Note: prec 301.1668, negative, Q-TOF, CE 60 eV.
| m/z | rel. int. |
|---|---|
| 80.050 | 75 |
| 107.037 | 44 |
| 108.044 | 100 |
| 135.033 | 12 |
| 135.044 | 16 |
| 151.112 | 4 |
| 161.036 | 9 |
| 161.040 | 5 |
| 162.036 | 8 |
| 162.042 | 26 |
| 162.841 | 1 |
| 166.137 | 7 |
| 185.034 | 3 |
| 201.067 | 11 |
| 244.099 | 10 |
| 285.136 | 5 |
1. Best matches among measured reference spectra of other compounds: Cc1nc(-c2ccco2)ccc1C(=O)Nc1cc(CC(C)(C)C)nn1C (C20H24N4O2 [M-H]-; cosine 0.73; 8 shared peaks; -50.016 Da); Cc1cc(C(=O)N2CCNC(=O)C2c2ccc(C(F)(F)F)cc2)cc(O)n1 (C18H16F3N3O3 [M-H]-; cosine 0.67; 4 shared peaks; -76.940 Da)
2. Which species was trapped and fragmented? [M-H]-
3. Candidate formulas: C16H22N4O2 (-0.7 ppm), C11H22F4N4O (+3.6 ppm), C12H18N10 (+8.2 ppm), C16H27FO2S (+8.3 ppm); 18 CHNOPSFCl formulas within 10 ppm
4. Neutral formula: C16H22N4O2
5. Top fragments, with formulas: 285.136 C15H17N4O2-, 244.099 C12H12N4O2-, 166.137 C9H16N3-, 108.044 C6H6NO-, 80.050 C5H6N-
6. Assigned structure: Cc1cc(C(=O)Nc2cc(CC(C)(C)C)nn2C)cc(O)n1
